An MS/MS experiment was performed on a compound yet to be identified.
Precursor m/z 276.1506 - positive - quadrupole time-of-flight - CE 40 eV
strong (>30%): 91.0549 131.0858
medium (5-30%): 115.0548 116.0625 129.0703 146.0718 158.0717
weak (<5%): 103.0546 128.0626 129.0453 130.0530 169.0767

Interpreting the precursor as [M+H]+ gives M = 276.1506 - 1.0073, i.e. 275.1433 Da.
12 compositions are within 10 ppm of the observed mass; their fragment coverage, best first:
C15H18FN3O -0.2 ppm, 100%
C18H17N3 +3.9 ppm, 100%
C15H21N3S -8.3 ppm, 100%
C8H15F2N9 +5.4 ppm, 95%
C17H22ClN -2.7 ppm, 86%
Rather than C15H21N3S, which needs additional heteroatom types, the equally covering C18H17N3 is selected (+3.9 ppm, RDBE 12).
Taking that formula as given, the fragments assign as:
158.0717 C9H8N3+, loss of C9H10
131.0858 C10H11+, loss of C8H7N3
129.0703 C10H9+, loss of C8H9N3
116.0625 C9H8+, loss of C9H10N3
91.0549 C7H7+, loss of C11H11N3; benzyl/tropylium
Assign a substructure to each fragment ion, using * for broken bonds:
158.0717 *C(*)Nc1ncnc2ccccc12
131.0858 *C(c1ccccc1)C1CC1
129.0703 *C(c1ccccc1)C1CC1
91.0549 *C(*)c1ccccc1
Annotated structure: N-[cyclopropyl(phenyl)methyl]quinazolin-4-amine (C18H17N3), c1ccc(C(Nc2ncnc3ccccc23)C2CC2)cc1
